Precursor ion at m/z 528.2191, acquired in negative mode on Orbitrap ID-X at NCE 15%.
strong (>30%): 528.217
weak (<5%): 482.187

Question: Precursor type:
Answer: [M+Cl]-
Question: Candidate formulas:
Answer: C26H39NO6S (-0.2 ppm), C15H35F3N9O4P (-1.0 ppm), C19H36F5N5O2S (-2.6 ppm), C25H29F2N9 (-3.4 ppm); 85 CHNOPSFCl formulas within 5 ppm
Question: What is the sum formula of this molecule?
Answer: C26H39NO6S
Question: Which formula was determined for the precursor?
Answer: C26H39ClNO6S-
Question: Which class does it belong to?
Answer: Macrolides and analogues / Epothilones and analogues
Question: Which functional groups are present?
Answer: lactone, ketone, alcohol, thiazole, epoxide
Question: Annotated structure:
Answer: C1(=O)C(C)C(O)C(C)CCCC2OC2CC(C(C)=Cc2csc(C)n2)OC(=O)CC(O)C1(C)C
Question: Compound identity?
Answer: Epothilone A
Question: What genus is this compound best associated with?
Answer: Sorangium
